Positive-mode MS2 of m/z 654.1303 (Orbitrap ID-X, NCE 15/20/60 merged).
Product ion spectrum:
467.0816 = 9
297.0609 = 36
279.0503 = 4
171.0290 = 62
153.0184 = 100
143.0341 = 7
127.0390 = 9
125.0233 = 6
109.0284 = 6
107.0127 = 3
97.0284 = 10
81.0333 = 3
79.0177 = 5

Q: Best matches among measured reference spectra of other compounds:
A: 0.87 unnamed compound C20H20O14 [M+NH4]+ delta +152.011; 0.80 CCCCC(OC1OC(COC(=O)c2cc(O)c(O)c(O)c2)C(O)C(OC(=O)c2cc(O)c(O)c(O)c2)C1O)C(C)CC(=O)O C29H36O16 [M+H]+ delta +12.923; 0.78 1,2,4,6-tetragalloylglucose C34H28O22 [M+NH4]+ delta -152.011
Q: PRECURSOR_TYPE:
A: [M+NH4]+
Q: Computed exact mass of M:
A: 636.0963
Q: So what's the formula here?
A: C27H24O18
Q: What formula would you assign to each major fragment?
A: 467.0816 C20H19O13+; 297.0609 C13H13O8+; 171.0290 C7H7O5+; 153.0184 C7H5O4+; 143.0341 C6H7O4+; 127.0390 C6H7O3+; 109.0284 C6H5O2+; 97.0284 C5H5O2+
Q: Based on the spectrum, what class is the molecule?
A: Phenylpropanoids and polyketides > Tannins
Q: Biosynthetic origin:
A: Shikimates and Phenylpropanoids; Phenolic acids (C6-C1)
Q: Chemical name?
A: 1,3,6-Tris-o-(3,4,5-trihydroxybenzoyl)hexopyranose
Q: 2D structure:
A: O=C(OCC1OC(OC(=O)c2cc(O)c(O)c(O)c2)C(O)C(OC(=O)c2cc(O)c(O)c(O)c2)C1O)c1cc(O)c(O)c(O)c1
Q: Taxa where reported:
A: Euphorbia lunulata, Euphorbia fischeriana, among others
